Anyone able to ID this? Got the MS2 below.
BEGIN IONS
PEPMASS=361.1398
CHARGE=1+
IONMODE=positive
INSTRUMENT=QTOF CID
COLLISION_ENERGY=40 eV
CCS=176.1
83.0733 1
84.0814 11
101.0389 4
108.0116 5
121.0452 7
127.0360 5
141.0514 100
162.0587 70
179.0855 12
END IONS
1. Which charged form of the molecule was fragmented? [M+H]+
2. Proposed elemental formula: C16H22F2N2O3S
3. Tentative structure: CC(CC(=O)NC1CCCN(S(C)(=O)=O)C1)c1ccc(F)cc1F
